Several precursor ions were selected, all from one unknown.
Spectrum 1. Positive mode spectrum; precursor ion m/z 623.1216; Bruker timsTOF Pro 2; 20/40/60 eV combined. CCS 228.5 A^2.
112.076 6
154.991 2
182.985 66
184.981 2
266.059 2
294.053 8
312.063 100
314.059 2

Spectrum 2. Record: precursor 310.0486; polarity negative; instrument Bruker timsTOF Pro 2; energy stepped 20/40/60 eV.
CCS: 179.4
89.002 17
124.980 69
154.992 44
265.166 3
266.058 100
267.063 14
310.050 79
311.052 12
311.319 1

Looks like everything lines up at 311.0572 from 623.1216 as [2M+H]+; 311.0559 from 310.0486 as [M-H]- neutral.
{"formula": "C14H14ClNO5", "fragments": "from the [M-H]- precursor, 266.058 C13H13ClNO3-, 154.992 C7H4ClO2-, 124.980 C6H2ClO-, 89.002 C6HO-", "smiles": "C1Oc2cc(C(=O)N3CCCC(C(=O)O)C3)cc(Cl)c2O1", "name": "1-(7-chloro-1,3-dioxaindane-5-carbonyl)piperidine-3-carboxylic acid"}
